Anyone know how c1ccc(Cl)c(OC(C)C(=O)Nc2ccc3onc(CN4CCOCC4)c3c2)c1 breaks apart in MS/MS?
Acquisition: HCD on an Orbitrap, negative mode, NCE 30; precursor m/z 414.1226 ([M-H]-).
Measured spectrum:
126.995 (88) (C6H4ClO-);
144.045 (50) (C9H6NO-);
159.019 (999) (C8H3N2O2-);
186.043 (45);
187.051 (22) (C10H7N2O2-);
242.024 (56);
314.046 (557)
